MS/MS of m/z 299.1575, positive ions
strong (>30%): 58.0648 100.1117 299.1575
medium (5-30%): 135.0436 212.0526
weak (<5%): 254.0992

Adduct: [M+H]+
Neutral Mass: 298.1504
Formula: C18H22N2S
Smiles: CC(CN(C)C)CN1c2ccccc2Sc2ccccc21
Name: trimeprazine
Instrument: Orbitrap ID-X
Collision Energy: 20% (normalized)
